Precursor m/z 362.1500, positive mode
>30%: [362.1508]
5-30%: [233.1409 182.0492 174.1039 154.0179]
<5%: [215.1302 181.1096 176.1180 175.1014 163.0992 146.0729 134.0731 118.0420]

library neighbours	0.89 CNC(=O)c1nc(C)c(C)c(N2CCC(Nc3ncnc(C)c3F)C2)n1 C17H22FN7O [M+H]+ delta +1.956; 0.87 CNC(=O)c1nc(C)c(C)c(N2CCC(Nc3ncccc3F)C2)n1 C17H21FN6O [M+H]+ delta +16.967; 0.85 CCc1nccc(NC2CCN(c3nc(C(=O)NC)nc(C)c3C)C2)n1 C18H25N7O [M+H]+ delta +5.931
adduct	[M+H]+
neutral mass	361.1418
formula	C16H20ClN7O
smiles	CNC(=O)c1nc(C)c(C)c(N2CCC(Nc3ncncc3Cl)C2)n1
instrument	Bruker timsTOF Pro 2
collision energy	stepped 20/40/60 eV
ccs	188.9
